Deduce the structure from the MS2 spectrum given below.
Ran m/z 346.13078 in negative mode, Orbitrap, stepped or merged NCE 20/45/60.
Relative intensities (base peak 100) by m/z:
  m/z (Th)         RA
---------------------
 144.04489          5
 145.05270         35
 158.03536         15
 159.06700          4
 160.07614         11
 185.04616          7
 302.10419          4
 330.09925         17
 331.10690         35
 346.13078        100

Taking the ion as [M-H]-, the neutral mass is 346.13078 + 1.0073 = 347.1381 Da.
32 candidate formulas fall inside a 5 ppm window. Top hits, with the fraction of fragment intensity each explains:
C19H17N5O2 -0.5 ppm, 100%
C10H19FN9O2P -0.8 ppm, 95%
C11H21N7O4S +1.4 ppm, 100%
C14H17F4N5O +3.3 ppm, 95%
C16H18FN5O3 -3.8 ppm, 100%
Equal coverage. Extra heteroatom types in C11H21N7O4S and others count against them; C19H17N5O2 stands (-0.5 ppm, RDBE 14).
Observed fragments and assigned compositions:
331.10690 C18H13N5O2-, loss of a methyl radical (CH3)
330.09925 C18H12N5O2-, loss of CH4
302.10419 C17H12N5O-, loss of C2H4O
185.04616 C9H5N4O-, loss of C10H11NO
160.07614 C10H10NO-, loss of C9H6N4O
159.06700 C8H7N4-, loss of C11H9NO2
144.04489 C9H6NO-, loss of C10H10N4O
Structural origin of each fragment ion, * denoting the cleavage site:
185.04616 *C(=O)Nc1ccc(-n2cnnc2)cc1
160.07614 *c1ccc2c(c1)C(C)(C)C(=O)N2
159.06700 *Nc1ccc(-n2cnnc2)cc1
Formula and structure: C19H17N5O2; c1c(C(=O)Nc2ccc(-n3cnnc3)cc2)ccc2c1C(C)(C)C(=O)N2
